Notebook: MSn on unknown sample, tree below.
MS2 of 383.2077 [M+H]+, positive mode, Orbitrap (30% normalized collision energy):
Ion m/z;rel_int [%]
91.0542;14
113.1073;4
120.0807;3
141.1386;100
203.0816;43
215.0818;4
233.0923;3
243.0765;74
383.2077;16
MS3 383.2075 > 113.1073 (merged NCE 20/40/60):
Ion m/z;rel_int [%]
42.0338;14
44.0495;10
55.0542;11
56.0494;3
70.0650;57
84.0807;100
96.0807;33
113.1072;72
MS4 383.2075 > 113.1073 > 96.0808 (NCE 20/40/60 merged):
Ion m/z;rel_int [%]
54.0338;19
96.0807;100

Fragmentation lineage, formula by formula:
C21H27N4O3+ -(C15H14N2O3)-> C6H13N2+ -(H3N)-> C6H10N+
Formula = C21H26N4O3
Smiles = O=C(Cn1c(=O)ccn(Cc2ccccc2)c1=O)N1CCC(N2CCCC2)C1
